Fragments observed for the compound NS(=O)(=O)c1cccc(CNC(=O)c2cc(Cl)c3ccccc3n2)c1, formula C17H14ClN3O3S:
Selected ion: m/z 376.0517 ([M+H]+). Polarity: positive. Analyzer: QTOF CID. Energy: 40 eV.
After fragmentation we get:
77.0386,10%;79.0541,24%;106.0654,12%;162.0110,40%;170.0274,100%;235.0868,21%;252.0575,8%
